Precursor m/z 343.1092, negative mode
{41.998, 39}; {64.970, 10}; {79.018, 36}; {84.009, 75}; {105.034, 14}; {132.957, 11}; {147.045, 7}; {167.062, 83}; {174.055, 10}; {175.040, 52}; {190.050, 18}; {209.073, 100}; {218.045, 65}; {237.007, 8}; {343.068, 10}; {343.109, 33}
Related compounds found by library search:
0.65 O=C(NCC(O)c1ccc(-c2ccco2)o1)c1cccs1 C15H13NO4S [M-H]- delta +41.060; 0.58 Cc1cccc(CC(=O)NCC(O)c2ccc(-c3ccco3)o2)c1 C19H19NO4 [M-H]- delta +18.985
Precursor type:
[M-H]-
If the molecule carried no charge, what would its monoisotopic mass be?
344.1172
Formulas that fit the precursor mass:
C14H16N8OS (-0.9 ppm), C14H26Cl2O5 (+2.2 ppm), C18H17FN2O4 (-2.2 ppm); 43 CHNOPSFCl formulas within 5 ppm
Suggest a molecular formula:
C18H17FN2O4
Structure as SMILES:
O=C(NCc1ccc(F)cc1)NCC(O)c1ccc(-c2ccco2)o1
Which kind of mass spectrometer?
Orbitrap ID-X
Collision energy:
stepped or merged NCE 15/20/60
